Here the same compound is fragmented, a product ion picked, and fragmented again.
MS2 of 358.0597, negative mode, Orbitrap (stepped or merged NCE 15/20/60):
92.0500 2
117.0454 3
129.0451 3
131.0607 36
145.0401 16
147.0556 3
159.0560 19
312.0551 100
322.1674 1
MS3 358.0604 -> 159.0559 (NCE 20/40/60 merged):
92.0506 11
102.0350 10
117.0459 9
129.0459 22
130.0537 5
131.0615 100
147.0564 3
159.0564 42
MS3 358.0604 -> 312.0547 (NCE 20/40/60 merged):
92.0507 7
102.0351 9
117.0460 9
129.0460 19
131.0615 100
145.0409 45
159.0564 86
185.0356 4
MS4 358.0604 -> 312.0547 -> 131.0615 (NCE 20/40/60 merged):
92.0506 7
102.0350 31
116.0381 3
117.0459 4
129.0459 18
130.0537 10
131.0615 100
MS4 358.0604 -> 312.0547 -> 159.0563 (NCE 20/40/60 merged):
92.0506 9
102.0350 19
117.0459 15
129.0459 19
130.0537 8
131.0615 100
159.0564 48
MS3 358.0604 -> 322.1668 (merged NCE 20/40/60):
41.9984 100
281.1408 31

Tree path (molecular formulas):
C17H13ClN3O4- -(C8H6ClNO3)-> C9H7N2O-
C17H13ClN3O4- -(CH2O2)-> C16H11ClN3O2- -(C8H4ClNO2)-> C8H7N2-
C17H13ClN3O4- -(CH2O2)-> C16H11ClN3O2- -(C7H4ClNO)-> C9H7N2O-
Selected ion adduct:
[M+HCOO]-
State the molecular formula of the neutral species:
C16H12ClN3O2
Which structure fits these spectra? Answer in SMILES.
O=C(Cn1c(=O)cnc2ccccc21)Nc1ccc(Cl)cc1
